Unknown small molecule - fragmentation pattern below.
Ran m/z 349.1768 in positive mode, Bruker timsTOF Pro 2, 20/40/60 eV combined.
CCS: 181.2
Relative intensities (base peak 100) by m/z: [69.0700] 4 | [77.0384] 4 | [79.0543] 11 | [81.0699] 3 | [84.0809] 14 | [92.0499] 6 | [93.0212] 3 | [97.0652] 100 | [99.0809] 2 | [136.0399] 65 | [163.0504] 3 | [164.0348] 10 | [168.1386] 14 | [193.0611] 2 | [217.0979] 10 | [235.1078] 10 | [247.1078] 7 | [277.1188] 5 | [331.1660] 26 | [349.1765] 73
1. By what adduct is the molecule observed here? [M+H]+
2. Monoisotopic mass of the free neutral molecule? 348.1685
3. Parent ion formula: C18H25N2O5+
4. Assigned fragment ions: 331.1660 C18H23N2O4+, 136.0399 C7H6NO2+, 97.0652 C6H9O+
5. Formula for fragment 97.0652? C6H9O+
6. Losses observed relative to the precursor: H2O (water) to 331.1660
7. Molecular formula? C18H24N2O5
8. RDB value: 8
9. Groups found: ester, amide, methoxy, pyridine, morpholine
10. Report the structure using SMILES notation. COC(=O)c1ccc(C(=O)N2CC(C)(C)OC3(CCCOC3)C2)nc1
